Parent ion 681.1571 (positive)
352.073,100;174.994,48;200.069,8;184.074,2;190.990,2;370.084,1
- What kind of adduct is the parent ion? [2M+Na]+
- What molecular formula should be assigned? C16H15N3O3S
- Total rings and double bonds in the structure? 11
- Tentative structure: CC(C)Oc1ccc(-c2nonc2NC(=O)c2cccs2)cc1
- Instrument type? Bruker timsTOF Pro 2
- Energy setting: 40 eV
- CCS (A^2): 281.1
